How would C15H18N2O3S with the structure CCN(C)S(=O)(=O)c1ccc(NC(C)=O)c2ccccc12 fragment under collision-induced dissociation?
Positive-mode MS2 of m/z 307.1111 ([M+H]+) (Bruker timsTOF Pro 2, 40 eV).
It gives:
Abundant at m/z 158.061,142.066 [C10H8N+],115.055.
Less abundant at m/z 184.077 [C12H10NO+],143.050,130.065.
